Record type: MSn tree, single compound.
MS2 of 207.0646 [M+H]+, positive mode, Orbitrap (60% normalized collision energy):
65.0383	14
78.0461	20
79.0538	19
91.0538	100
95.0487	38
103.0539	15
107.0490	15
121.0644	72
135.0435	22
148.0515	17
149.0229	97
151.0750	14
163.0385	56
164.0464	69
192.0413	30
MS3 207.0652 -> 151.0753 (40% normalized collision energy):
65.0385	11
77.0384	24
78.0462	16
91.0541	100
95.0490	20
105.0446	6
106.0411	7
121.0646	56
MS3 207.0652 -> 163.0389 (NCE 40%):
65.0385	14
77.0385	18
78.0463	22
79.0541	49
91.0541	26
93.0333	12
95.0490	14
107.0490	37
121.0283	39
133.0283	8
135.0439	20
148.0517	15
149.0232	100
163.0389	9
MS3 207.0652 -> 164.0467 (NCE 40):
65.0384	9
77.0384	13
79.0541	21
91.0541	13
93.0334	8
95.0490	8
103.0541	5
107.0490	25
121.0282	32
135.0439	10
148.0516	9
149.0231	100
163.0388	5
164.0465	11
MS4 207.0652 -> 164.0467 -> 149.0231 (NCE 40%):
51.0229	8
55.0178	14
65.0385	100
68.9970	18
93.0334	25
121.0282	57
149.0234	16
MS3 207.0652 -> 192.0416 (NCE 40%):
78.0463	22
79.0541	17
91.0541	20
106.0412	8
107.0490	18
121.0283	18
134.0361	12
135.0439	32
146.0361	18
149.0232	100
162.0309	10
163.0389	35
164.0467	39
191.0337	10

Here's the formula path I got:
C11H11O4+ -(C2O2)-> C9H11O2+
C11H11O4+ -(C2H4O)-> C9H7O3+
C11H11O4+ -(C2H3O)-> C9H8O3+ -(CH3)-> C8H5O3+
C11H11O4+ -(CH3)-> C10H8O4+
1. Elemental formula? C11H10O4
2. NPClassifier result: Shikimates and Phenylpropanoids > Coumarins
3. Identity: citropten
4. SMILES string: COc1cc(OC)c2ccc(=O)oc2c1
